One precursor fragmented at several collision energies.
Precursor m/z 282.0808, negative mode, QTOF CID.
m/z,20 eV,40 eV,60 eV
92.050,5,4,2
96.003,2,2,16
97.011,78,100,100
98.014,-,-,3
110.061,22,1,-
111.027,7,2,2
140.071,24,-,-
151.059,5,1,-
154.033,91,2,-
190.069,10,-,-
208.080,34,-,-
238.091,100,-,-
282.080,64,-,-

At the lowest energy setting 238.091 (C12H16NO2S-) is the base peak; at the highest, 97.011 (C5H5S-) is.
Adduct: [M-H]-
Formula: C13H17NO4S
Smiles: Cc1ccc(C(=O)N(CC(=O)O)C2CCOCC2)s1
Name: 2-[1-(5-methylthiophen-2-yl)-N-(oxan-4-yl)formamido]acetic acid
